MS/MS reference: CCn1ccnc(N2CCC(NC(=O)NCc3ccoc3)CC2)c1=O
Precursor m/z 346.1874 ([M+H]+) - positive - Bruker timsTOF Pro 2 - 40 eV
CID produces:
m/z 152.082=100 C7H10N3O+; 206.130=70 C11H16N3O+; 178.098=46 C9H12N3O+; 249.135=36 C12H17N4O2+; 150.067=10 C7H8N3O+; 124.051=8 C5H6N3O+; 204.114=7 C11H14N3O+; 81.034=6 C5H5O+; 125.071=3 C6H9N2O+; 97.040=2 C4H5N2O+; 140.082=2 C6H10N3O+; 189.103=2 C11H13N2O+; 161.071=2 C9H9N2O+.
Ion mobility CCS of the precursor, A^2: 182.4
